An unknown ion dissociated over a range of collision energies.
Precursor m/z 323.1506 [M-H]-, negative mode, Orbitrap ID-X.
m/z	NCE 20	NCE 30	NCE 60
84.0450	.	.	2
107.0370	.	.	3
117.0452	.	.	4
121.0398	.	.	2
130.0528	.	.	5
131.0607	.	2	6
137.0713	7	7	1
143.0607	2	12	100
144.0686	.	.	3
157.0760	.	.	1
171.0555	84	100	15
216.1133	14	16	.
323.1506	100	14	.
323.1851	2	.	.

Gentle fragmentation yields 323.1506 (C18H19N4O2-) as the main ion, while stronger fragmentation makes 143.0607 (C9H7N2-) the main ion.
1. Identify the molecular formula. C18H20N4O2
2. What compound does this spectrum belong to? 3-(1H-1,3-BENZODIAZOL-2-YL)-N-[(2-METHOXYPYRIDIN-3-YL)METHYL]-N-METHYLPROPANAMIDE
3. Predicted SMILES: COc1ncccc1CN(C)C(=O)CCc1nc2ccccc2[nH]1
